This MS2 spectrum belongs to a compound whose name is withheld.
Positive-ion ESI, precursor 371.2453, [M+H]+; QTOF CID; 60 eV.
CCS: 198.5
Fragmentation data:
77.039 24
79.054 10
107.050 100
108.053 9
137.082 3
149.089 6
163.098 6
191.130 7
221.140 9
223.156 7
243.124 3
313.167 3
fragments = 223.156 C11H19N4O+; 221.140 C11H17N4O+; 107.050 C7H7O+; 79.054 C6H7+; 77.039 C6H5+
diagnostic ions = 77.039 = phenyl
formula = C21H30N4O2
groups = alcohol; aniline nitrogen; benzene ring; piperidine; pyrimidine
smiles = CC(C)Oc1cccc(CN(C)c2cc(N3CCCC(CO)C3)ncn2)c1
